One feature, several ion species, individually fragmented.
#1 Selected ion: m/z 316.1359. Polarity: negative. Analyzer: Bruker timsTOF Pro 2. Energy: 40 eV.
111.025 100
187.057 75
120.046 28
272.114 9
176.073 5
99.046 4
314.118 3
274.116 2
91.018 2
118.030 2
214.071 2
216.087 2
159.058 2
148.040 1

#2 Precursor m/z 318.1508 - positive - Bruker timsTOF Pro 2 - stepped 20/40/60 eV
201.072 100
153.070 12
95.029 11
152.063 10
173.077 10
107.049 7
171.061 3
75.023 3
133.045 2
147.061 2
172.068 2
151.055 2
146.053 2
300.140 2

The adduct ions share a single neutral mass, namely 317.1432 from 316.1359 as [M-H]-, 317.1435 from 318.1508 as [M+H]+.
{"formula": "C18H20FNO3", "fragments": "from the [M+H]+ precursor, 201.072 C13H10FO+, 173.077 C12H10F+, 153.070 C12H9+, 107.049 C7H7O+, 95.029 C6H4F+", "smiles": "CC(O)CCC(=O)NCc1ccc(Oc2ccc(F)cc2)cc1", "name": "N-{[4-(4-fluorophenoxy)phenyl]methyl}-4-hydroxypentanamide"}
